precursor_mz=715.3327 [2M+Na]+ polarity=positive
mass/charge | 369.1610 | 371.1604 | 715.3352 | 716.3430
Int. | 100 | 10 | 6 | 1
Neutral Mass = 346.1715
Formula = C19H26N2O2S
Instrument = Bruker timsTOF Pro 2
Collision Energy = 20 eV
Ccs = 275.2
